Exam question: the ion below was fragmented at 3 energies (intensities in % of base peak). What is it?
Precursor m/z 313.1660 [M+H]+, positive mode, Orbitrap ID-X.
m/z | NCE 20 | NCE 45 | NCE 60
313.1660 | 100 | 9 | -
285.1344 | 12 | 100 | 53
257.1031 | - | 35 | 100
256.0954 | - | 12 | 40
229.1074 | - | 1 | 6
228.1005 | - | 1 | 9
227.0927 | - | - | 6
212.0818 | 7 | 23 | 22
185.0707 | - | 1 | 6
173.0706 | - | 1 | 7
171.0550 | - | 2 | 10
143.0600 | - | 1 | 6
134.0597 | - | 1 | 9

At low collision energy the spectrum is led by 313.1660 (C17H21N4O2+); at high energy, 257.1031 (C13H13N4O2+) takes over.
Fragments	285.1344 C15H17N4O2+, 257.1031 C13H13N4O2+, 256.0954 C13H12N4O2+
Formula	C17H20N4O2
Smiles	CCOc1ccc(-n2nc3c(OCC)nnc(C)c3c2C)cc1
